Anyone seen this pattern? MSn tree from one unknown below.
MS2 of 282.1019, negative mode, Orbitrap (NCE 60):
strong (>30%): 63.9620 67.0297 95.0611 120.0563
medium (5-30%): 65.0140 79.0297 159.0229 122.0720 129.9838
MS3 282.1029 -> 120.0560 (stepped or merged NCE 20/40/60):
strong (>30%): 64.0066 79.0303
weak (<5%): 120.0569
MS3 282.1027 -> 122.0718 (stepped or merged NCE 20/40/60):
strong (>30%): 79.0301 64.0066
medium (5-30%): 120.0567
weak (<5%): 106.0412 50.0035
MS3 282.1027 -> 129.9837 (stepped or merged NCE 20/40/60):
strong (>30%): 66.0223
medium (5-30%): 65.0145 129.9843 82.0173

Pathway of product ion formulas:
C11H16N5O2S- -(C5H8N2O2S)-> C6H8N3-
Q: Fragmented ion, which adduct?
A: [M-H]-
Q: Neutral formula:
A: C11H17N5O2S
Q: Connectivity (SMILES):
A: CCn1cc(S(=O)(=O)Nc2c(C)c(C)nn2C)cn1
